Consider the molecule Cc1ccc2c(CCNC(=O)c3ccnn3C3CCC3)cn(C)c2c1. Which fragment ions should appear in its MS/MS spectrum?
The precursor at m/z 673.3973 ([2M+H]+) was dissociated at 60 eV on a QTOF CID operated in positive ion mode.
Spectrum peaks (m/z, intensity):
```text
  112.051, 2 C4H6N3O+
  172.112, 100 C12H14N+
  184.113, 21
  198.128, 4
  226.159, 59
  283.156, 7 C16H19N4O+
```
Ion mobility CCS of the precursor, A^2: 257.4
